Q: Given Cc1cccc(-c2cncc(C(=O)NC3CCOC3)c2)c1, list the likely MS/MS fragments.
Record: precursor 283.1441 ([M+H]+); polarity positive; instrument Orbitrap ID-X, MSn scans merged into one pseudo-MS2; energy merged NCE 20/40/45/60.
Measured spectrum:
115.0542(0.09) / 128.0620(0.04) / 141.0699(0.05) / 167.0730(0.12) / 168.0809(0.09) / 169.0888(0.11) / 170.0965(0.22) / 186.0914(0.28) / 196.0757(0.14) / 198.0913(0.11) / 213.1023(0.37) / 283.1445(1.00)
